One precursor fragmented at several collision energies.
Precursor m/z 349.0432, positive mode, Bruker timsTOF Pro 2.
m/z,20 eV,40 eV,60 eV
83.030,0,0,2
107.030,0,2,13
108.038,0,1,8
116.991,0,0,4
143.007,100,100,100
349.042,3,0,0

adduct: [M+H]+
fragments: 107.030 C7H4F+
formula: C13H14ClFN2O4S
smiles: CN(Cc1ccc(F)cc1Cl)C(=O)C1CS(=O)(=O)CC(=O)N1
